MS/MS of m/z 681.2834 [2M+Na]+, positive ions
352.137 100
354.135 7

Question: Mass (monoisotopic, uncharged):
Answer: 329.1461
Question: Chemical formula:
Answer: C16H24FNO3S
Question: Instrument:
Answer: Bruker timsTOF Pro 2
Question: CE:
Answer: 20 eV
Question: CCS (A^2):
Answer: 252.9
